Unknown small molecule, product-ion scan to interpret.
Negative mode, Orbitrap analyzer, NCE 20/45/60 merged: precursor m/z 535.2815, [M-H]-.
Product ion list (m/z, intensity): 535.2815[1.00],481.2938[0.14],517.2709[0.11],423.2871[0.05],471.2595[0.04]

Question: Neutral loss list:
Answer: H2O (water) to 517.2709
Question: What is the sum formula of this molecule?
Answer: C30H45ClO6
Question: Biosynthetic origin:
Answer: Terpenoids / Triterpenoids / Oleanane triterpenoids
Question: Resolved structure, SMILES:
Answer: CC1(C)CCC2(C(=O)O)CCC3=C(C(CCl)CC4C3(C)CCC3C4(C)CC(O)C(O)C3(C)C(=O)O)C2C1
Question: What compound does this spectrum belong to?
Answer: Senegenin
